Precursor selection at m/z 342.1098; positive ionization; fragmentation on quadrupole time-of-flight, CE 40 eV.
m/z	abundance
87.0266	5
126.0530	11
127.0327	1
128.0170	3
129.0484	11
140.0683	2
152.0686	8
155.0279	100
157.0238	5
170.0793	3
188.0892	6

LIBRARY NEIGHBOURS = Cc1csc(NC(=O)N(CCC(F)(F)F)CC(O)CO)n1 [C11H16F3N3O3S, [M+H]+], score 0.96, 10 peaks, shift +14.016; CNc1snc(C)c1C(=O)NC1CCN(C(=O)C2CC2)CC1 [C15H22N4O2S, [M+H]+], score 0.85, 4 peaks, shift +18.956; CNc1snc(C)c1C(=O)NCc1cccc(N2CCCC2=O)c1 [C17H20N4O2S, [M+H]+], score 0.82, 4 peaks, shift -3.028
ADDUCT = [M+H]+
FORMULA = C12H18F3N3O3S
FRAGMENTS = 188.0892 C6H13F3NO2+; 155.0279 C6H7N2OS+; 152.0686 C6H9F3N+; 129.0484 C5H9N2S+; 126.0530 C4H7F3N+
SMILES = Cc1nc(NC(=O)N(CCC(F)(F)F)CC(O)CO)sc1C
